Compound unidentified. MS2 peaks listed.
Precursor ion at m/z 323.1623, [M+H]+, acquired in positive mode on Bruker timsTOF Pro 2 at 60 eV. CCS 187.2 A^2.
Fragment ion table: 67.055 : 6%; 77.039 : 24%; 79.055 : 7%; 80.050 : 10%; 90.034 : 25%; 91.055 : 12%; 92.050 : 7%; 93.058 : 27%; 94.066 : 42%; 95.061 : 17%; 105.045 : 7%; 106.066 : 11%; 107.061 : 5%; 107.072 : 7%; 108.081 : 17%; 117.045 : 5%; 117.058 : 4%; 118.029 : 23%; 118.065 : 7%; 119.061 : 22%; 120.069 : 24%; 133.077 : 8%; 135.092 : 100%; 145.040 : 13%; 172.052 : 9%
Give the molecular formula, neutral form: C17H18N6O
Which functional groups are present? amide, benzene ring, pyrazole
SMILES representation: Cn1ncc2c1CCCC2NC(=O)c1ccc(-n2cncn2)cc1
